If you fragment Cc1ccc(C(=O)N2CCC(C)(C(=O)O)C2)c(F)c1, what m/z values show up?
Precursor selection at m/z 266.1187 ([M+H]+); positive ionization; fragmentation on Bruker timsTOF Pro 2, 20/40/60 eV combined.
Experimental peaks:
>30% at m/z 137.0407 [C8H6FO+].
5-30% at m/z 83.0297 109.0455 [C7H6F+] 220.1139 [C13H15FNO+] 266.1195 [C14H17FNO3+].
